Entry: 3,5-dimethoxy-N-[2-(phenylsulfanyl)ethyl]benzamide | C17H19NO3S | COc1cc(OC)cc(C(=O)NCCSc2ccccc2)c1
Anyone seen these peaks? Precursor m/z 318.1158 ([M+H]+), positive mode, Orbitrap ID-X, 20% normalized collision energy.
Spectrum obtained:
m/z=137.0416; intensity=276
m/z=165.0543; intensity=999
m/z=208.0967; intensity=167
m/z=318.1161; intensity=27
